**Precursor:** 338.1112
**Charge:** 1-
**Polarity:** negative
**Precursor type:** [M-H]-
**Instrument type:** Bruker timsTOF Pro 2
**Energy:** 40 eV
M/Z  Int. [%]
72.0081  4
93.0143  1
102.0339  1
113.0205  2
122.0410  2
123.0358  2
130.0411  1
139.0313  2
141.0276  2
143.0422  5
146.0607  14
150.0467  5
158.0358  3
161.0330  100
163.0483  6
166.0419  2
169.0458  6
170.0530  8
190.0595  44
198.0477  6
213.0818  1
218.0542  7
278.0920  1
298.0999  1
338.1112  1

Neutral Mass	339.1195
Precursor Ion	C16H15F3N3O2-
Formula	C16H16F3N3O2
Rdbe	9
Smiles	O=C(C(O)Cc1ccccc1)N1CCc2[nH]nc(C(F)(F)F)c2C1
